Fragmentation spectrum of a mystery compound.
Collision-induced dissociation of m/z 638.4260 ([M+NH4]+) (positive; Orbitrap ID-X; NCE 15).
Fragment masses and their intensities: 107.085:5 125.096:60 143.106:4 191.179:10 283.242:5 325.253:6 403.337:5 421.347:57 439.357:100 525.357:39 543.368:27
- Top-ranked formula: C35H56O9
- Tentative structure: C1(OC(C)=O)CC2C3(C)CCC(OC(=O)CC(=O)O)C(C)(C)C3CCC2(C)C2(C)CCC(O)(C(C)(O)CCC(O)C(=C)C)C12
